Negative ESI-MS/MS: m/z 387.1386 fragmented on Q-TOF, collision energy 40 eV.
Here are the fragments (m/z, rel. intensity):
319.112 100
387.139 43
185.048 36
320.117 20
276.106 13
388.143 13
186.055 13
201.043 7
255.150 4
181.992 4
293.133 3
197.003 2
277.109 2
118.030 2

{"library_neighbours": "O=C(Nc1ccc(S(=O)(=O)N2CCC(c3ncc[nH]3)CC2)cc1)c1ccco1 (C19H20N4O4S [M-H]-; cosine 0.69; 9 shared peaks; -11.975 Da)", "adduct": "[M-H]-", "neutral_mass": "388.1457", "candidate_formulas": "C20H24N2O4S (+0.5 ppm), C19H22FN4O2P (-1.5 ppm), C12H29ClN6O2S2 (-6.0 ppm), C11H21N10O4P (-6.7 ppm); 123 CHNOPSFCl formulas within 10 ppm", "formula": "C20H24N2O4S", "smiles": "o1cccc1C(=O)Nc1ccc(S(=O)(=O)NC(C)C2CC3CCC2C3)cc1"}
